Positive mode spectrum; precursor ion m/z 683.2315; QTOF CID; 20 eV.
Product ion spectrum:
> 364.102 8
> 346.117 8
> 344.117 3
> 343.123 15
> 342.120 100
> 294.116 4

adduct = [2M+H]+
formula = C16H23NO3S2
fragments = 342.120 C16H24NO3S2+, 294.116 C15H20NO3S+
groups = amide; sulfone; thioether; benzene ring; pyrrolidine
smiles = C(C)S(=O)(=O)c1cccc(CC(=O)N2CCCC2CSC)c1
